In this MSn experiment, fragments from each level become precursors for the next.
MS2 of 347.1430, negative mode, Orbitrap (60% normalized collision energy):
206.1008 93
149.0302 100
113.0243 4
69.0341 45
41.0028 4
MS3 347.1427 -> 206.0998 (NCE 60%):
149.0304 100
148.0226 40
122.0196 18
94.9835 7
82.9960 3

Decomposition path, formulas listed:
C18H23N2O3S- -(C6H7NO3)-> C12H16NS-
{"adduct": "[M-H]-", "formula": "C18H24N2O3S", "smiles": "s1c2c(c(C#N)c1NC(=O)CCCC(=O)O)CCC(C(C)(C)C)C2", "name": "5-[(6-tert-butyl-3-cyano-4,5,6,7-tetrahydro-1-benzothiophen-2-yl)amino]-5-oxopentanoic acid"}
